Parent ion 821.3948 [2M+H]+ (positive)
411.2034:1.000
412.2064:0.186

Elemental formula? C22H26N4O4. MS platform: Bruker timsTOF Pro 2. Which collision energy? 20 eV. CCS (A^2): 286.1.
